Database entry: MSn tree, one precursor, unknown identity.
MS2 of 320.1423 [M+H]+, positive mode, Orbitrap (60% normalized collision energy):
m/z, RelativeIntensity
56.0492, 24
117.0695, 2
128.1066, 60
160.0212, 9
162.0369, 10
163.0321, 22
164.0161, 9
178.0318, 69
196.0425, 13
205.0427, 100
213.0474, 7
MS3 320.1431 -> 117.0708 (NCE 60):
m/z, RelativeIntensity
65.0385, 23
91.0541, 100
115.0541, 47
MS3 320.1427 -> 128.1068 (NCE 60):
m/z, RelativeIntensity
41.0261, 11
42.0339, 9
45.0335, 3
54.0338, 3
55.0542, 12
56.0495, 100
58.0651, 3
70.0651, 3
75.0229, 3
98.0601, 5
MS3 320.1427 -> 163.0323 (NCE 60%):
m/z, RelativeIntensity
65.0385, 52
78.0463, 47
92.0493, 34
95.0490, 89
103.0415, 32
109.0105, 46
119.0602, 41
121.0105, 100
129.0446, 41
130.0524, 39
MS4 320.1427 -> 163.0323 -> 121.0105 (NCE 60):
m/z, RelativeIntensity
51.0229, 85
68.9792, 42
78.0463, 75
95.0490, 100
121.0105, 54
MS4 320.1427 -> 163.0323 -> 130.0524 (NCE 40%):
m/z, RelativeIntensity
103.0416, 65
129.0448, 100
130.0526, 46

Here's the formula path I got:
C16H22N3O2S+ -(C9H8N2OS)-> C7H14NO+
C16H22N3O2S+ -(C8H15NO2)-> C8H7N2S+ -(CH2N2)-> C7H5S+
C16H22N3O2S+ -(C8H15NO2)-> C8H7N2S+ -(HS)-> C8H6N2+
Formula: C16H21N3O2S
Smiles: CC1OCCN(Cc2nc3sc4c(c3c(=O)[nH]2)CCC4)C1C
